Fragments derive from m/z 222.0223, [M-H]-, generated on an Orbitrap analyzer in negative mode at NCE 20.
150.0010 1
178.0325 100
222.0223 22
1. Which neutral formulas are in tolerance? C7H7F2NO5 (+1.6 ppm), C8H11F2NS2 (-2.3 ppm), C5H9F4NO2S (+2.5 ppm), C10H9NO3S (-3.3 ppm), C8H3F2N5O (-4.4 ppm); 6 CHNOPSFCl formulas within 5 ppm
2. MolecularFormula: C10H9NO3S
3. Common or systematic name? 4-oxo-2,3,4,5-tetrahydro-1,5-benzothiazepine-7-carboxylic acid
4. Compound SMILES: O=C1CCSc2ccc(C(=O)O)cc2N1
